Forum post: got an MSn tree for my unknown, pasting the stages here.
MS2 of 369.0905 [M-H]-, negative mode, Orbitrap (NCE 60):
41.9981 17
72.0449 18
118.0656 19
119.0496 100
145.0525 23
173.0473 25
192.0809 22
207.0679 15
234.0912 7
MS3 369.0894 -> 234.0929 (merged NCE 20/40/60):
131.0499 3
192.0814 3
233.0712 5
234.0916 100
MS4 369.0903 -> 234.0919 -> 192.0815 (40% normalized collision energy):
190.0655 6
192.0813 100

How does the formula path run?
C19H17N2O4S- -(C3H5NO3S)-> C16H12NO- -(C2H2O)-> C14H10N-
FORMULA: C19H18N2O4S
CLASS: Benzenesulfonamides
NAME: Parecoxib
SMILES: CCC(=O)NS(=O)(=O)c1ccc(-c2c(-c3ccccc3)noc2C)cc1
